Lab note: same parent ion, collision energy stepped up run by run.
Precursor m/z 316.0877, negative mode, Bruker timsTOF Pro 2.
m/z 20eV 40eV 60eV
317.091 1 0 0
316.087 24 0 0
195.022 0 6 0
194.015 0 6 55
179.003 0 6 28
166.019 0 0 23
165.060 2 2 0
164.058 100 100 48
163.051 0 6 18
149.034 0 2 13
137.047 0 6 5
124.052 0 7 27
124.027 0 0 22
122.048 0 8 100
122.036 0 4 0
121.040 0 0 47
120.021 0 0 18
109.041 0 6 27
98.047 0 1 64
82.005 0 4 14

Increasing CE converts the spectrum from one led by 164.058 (C6H6N5O-) to one led by 122.048 (C4H4N5-).
{"adduct": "[M-H]-", "formula": "C14H15N5O2S", "name": "2-amino-5-({[(3-methoxyphenyl)methyl]sulfanyl}methyl)-3H,7H-[1,2,4]triazolo[1,5-a]pyrimidin-7-one", "smiles": "COc1cccc(CSCc2cc(=O)n3nc(N)[nH]c3n2)c1"}
